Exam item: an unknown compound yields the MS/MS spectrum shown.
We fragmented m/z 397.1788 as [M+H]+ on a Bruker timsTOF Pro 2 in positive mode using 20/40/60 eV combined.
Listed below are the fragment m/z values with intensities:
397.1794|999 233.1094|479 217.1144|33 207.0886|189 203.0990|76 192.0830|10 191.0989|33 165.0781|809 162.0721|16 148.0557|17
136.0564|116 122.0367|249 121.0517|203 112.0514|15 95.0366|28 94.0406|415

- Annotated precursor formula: C20H22FN6O2+
- Which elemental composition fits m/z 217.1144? C13H14FN2+
- If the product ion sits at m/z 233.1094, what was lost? C7H8N4O
- Anyone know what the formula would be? C20H21FN6O2
- From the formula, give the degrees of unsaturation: 13
- Translate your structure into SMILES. Cc1nn(-c2ccccc2F)c(C)c1C1COCCN1C(=O)c1nccnc1N
